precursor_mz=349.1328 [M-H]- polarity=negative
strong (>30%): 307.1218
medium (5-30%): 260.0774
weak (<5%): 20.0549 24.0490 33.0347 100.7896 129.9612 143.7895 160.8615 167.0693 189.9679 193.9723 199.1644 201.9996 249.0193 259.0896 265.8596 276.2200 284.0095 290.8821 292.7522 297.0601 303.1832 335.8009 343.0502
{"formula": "C18H23ClN2O3", "smiles": "CC(=O)N1CCCC(O)(C(=O)NCC2(c3ccc(Cl)cc3)CC2)C1", "instrument": "Bruker timsTOF Pro 2", "collision_energy": "stepped 20/40/60 eV", "ccs": "192.9"}
